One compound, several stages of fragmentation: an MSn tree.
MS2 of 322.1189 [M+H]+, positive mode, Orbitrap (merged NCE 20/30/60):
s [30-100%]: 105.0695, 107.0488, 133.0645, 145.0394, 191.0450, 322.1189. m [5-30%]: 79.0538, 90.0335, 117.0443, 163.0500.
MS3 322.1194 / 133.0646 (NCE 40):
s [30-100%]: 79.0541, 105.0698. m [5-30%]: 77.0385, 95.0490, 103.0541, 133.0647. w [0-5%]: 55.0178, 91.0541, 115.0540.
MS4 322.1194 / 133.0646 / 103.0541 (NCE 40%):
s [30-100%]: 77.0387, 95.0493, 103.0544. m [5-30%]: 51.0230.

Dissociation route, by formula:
C18H16N3O3+, minus C9H7N3O2 gives C9H9O+, minus CH2O gives C8H7+
1. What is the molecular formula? C18H15N3O3
2. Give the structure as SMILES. O=C(NC1COc2ccccc2C1)c1n[nH]c(=O)c2ccccc12
